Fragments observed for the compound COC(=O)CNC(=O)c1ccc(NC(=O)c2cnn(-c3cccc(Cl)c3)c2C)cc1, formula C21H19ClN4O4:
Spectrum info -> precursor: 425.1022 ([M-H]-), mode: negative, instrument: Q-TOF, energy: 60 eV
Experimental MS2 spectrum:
strong (>30%): 191.0388 [C10H8ClN2-] 147.0568 [C8H7N2O-] 126.0120
medium (5-30%): 157.0412 [C9H5N2O-] 155.0632 150.0124 119.0373 92.0512 [C6H6N-]
CCS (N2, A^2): 217.7
